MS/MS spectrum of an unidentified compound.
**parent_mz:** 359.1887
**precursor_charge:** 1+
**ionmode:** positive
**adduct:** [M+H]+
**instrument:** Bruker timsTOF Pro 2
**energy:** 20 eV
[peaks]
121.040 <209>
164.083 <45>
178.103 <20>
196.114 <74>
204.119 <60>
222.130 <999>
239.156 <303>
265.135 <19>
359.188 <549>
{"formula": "C19H23FN4O2", "smiles": "CC(NC(=O)Nc1cccnc1)c1cc(F)ccc1N1CCC(O)CC1"}
